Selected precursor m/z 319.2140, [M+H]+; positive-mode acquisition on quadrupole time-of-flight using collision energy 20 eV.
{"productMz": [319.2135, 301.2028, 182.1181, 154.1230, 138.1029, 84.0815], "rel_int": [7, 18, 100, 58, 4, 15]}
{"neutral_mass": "318.2056", "fragments": "301.2028 C17H25N4O+, 182.1181 C10H16NO2+, 154.1230 C9H16NO+, 138.1029 C7H12N3+, 84.0815 C5H10N+", "formula": "C17H26N4O2", "groups": "amide; aniline nitrogen; pyridine; piperidine", "smiles": "CCCC(=O)N1CCCCC1C(=O)Nc1cccc(N(C)C)n1"}
